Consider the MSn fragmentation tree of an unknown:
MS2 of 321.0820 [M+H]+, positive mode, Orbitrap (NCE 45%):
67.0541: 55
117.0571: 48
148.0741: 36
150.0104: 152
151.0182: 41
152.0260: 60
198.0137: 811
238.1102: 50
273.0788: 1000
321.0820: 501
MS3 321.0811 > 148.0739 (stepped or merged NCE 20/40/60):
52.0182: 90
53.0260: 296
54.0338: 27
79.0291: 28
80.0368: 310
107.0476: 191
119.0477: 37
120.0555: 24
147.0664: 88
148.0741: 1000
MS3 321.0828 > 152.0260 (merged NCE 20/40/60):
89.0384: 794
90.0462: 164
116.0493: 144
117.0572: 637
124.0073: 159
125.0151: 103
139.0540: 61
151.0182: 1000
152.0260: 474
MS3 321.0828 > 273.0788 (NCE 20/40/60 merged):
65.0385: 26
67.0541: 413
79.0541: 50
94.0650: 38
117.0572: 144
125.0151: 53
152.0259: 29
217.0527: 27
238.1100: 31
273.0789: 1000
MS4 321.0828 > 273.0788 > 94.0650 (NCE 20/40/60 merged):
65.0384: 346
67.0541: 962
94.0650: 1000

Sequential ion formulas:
C16H18ClN2OS+ -(CH4S)-> C15H14ClN2O+
Provide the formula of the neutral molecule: C16H17ClN2OS. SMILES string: CSc1nc2c(c(=O)n1-c1cccc(Cl)c1C)CCCC2. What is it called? 3-(3-chloro-2-methylphenyl)-2-(methylsulfanyl)-3,4,5,6,7,8-hexahydroquinazolin-4-one.
